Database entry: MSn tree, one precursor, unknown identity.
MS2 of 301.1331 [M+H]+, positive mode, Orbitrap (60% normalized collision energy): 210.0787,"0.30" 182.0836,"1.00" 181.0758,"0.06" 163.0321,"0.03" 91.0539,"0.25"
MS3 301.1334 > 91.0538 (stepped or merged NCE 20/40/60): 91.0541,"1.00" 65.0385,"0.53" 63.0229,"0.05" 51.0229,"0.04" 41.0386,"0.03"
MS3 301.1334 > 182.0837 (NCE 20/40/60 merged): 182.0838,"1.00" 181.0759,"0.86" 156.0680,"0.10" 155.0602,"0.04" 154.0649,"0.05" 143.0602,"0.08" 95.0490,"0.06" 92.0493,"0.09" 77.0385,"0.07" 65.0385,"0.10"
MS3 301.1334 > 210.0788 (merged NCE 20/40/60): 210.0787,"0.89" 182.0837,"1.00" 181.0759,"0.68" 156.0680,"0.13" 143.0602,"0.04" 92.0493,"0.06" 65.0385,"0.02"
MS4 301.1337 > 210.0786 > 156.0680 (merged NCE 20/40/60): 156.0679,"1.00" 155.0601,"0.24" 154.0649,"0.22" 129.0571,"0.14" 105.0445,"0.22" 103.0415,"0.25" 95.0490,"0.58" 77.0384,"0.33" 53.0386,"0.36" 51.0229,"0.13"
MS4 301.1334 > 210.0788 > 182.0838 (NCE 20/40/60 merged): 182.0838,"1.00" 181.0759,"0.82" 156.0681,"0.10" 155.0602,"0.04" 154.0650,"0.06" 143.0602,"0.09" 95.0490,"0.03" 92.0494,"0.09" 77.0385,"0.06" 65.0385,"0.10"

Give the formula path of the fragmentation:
C20H17N2O+ -(C13H10N2O)-> C7H7+
C20H17N2O+ -(C8H7O)-> C12H10N2+
C20H17N2O+ -(C7H7)-> C13H10N2O+ -(C3H2O)-> C10H8N2+
C20H17N2O+ -(C7H7)-> C13H10N2O+ -(CO)-> C12H10N2+
{"formula": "C20H16N2O", "smiles": "c1ccc(COc2ccc(-c3nc4ccccc4[nH]3)cc2)cc1"}
